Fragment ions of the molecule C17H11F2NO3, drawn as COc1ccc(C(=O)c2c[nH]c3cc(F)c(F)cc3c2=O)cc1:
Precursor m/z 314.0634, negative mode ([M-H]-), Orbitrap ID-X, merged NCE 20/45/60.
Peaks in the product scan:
M/Z;height [%]
243.0490;3
270.0364;14
271.0445;6
282.0367;3
298.0316;78
299.0398;18
314.0635;100
